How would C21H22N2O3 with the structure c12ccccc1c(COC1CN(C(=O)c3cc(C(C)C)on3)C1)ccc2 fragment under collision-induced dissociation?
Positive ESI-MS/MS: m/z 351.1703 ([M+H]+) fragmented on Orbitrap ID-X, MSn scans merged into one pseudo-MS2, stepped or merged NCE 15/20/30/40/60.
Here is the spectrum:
s [> 30 %]: 115.054	141.070	167.085	178.078	179.085. m [5–30 %]: 89.038	152.062	165.070.
